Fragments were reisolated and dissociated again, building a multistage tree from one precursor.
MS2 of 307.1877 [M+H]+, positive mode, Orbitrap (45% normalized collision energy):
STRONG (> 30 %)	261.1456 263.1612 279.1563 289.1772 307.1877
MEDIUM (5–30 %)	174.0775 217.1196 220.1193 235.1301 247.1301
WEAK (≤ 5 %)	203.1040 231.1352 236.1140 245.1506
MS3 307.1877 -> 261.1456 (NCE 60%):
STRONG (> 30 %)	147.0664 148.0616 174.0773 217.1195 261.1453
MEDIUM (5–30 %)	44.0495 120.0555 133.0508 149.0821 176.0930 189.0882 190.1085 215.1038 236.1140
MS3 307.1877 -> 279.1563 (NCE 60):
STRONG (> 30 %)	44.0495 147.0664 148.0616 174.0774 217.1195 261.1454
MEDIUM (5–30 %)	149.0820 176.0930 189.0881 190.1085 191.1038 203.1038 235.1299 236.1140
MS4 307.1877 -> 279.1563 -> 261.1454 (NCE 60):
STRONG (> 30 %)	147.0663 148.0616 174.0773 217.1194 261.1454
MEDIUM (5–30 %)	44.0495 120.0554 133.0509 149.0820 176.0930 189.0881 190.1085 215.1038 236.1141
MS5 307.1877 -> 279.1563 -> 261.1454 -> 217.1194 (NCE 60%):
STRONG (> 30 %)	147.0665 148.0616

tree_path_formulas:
C14H23N6O2+ -(C2H6O)-> C12H17N6O+
C14H23N6O2+ -(C2H4)-> C12H19N6O2+ -(H2O)-> C12H17N6O+ -(C2H4O)-> C10H13N6+
{"formula": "C14H22N6O2", "smiles": "CCN(CCO)c1nc(N2CCOCC2)c2cnn(C)c2n1"}
